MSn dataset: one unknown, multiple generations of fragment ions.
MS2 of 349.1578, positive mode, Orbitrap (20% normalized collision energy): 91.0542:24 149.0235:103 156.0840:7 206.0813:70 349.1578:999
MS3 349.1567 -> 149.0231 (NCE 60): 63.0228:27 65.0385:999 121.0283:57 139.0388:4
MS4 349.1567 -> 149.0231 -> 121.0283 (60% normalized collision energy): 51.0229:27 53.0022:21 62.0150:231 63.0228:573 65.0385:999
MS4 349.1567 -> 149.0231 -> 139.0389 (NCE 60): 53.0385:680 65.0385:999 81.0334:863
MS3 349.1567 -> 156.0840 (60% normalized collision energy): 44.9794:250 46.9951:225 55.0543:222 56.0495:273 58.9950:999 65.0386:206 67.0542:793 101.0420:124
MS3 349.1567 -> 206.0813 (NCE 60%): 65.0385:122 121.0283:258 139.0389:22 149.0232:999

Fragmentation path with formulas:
C18H25N2O3S+ -(C10H20N2S)-> C8H5O3+ -(CO)-> C7H5O2+
C18H25N2O3S+ -(C10H11NO3)-> C8H14NS+
C18H25N2O3S+ -(C7H13NS)-> C11H12NO3+
Adduct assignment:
[M+H]+
What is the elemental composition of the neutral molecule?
C18H24N2O3S
Resolved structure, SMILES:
O=C(c1ccc2c(c1)OCO2)N1CCCN(C2CCSCC2)CC1
